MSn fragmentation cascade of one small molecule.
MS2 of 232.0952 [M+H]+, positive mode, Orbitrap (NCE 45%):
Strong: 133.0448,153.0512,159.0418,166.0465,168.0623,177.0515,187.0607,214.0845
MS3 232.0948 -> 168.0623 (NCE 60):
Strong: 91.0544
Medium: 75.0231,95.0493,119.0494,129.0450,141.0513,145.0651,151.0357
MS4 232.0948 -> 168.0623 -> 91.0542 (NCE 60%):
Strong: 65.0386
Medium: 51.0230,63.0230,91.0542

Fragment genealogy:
C11H13F3NO+ -(C2H5FO)-> C9H8F2N+ -(C2HF2N)-> C7H7+
Question: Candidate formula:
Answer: C11H12F3NO
Question: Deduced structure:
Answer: FC(F)(F)c1cccc(C2CNCCO2)c1
Question: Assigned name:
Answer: Flumexadol
